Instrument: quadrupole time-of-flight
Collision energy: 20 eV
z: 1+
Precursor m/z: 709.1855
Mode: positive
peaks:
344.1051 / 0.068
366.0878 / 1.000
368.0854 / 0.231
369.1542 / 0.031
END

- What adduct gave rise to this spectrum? [2M+Na]+
- Neutral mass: 343.0975
- Determine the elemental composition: C19H18ClNO3
